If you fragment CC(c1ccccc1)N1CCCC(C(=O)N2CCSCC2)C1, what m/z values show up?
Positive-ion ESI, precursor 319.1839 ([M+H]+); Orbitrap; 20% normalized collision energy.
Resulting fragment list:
{"moz": [105.0698,112.0756,135.0803,180.9840,191.0855,215.1214,319.1836],
 "i": [15,3,14,4,8,62,100]}
